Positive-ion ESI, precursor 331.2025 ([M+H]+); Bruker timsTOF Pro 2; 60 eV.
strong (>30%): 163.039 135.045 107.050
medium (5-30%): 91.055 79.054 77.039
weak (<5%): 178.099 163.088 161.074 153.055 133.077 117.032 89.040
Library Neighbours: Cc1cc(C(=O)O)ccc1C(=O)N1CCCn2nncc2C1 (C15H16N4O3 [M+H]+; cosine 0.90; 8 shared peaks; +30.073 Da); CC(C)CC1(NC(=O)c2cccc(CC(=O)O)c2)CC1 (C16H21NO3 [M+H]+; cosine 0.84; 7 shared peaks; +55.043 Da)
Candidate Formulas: C19H26N2O3 (+2.7 ppm), C17H28F2N2S (+3.3 ppm), C16H30ClF3O (+4.5 ppm); 25 CHNOPSFCl formulas within 10 ppm
Formula: C19H26N2O3
Fragments: 163.039 C9H7O3+, 135.045 C8H7O2+, 107.050 C7H7O+, 91.055 C7H7+, 77.039 C6H5+
Diagnostic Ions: 77.039 = phenyl
Smiles: Cc1cc(C(=O)O)ccc1C(=O)NC1CCN(C2CCCCC2)C1
